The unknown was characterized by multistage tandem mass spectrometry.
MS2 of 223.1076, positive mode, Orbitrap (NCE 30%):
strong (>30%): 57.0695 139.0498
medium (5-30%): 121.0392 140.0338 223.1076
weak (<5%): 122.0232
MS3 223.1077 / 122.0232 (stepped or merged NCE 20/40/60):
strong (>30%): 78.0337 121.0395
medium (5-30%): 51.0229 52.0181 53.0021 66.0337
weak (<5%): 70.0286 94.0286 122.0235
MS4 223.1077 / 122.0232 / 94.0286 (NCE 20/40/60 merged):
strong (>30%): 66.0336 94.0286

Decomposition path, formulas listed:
C11H15N2O3+, minus C5H11NO gives C6H4NO2+, minus CO gives C5H4NO+
Q: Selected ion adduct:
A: [M+H]+
Q: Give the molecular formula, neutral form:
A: C11H14N2O3
Q: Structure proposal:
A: CC(C)(C)C(=O)Nc1ccncc1C(=O)O
